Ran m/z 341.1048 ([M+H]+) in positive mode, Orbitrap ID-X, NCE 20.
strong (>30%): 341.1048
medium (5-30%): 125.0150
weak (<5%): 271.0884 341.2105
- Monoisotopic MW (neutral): 340.0979
- Formulas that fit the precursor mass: C11H18ClF5N2O2 (-0.5 ppm), C19H17ClN2O2 (-1.0 ppm), C17H21FO2S2 (+2.4 ppm), C7H20ClF2N6O3P (-4.7 ppm); 44 CHNOPSFCl formulas within 5 ppm
- Neutral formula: C19H17ClN2O2
- Determine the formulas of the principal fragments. 125.0150 C7H6Cl+
- Notable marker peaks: 125.0150 = chlorobenzyl
- Structural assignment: CCOc1ccc(-c2cc(=O)n(Cc3ccccc3Cl)cn2)cc1
